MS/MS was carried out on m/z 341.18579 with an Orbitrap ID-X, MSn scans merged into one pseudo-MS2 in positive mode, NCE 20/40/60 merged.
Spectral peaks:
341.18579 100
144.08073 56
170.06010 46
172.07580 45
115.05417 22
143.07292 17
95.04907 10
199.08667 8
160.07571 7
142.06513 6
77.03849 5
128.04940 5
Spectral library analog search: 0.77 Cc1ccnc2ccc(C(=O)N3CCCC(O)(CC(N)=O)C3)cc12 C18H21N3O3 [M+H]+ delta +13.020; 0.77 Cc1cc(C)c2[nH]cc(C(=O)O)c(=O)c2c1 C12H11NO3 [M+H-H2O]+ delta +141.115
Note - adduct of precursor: [M+H]+
Formula: C20H24N2O3
Major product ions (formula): 172.07580 C11H10NO+, 170.06010 C11H8NO+, 144.08073 C10H10N+, 143.07292 C10H9N+, 95.04907 C6H7O+
Structure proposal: Cc1ccc2cc(C(=O)N3CC(C)OC4(CCOCC4)C3)ccc2n1
